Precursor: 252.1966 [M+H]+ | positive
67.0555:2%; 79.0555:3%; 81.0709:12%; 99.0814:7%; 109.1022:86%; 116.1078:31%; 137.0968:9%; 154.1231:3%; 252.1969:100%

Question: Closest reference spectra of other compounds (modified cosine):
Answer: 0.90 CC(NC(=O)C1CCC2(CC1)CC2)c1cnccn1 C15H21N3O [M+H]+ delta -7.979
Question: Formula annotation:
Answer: C15H25NO2
Question: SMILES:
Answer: O=C(NC1CCCOCC1)C1CC2CCC1CC2
Question: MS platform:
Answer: Bruker timsTOF Pro 2
Question: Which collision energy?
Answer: stepped 20/40/60 eV
Question: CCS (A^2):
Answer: 161.2
